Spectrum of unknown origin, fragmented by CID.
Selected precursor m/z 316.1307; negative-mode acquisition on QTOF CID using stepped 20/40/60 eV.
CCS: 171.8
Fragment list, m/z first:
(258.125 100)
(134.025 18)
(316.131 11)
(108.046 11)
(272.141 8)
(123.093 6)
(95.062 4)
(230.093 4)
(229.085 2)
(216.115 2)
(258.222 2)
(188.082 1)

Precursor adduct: [M-H]-
Formula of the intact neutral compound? C16H19N3O4
Structure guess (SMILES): CCn1nc(C)c(C(=O)Nc2cccc(OCC(=O)O)c2)c1C
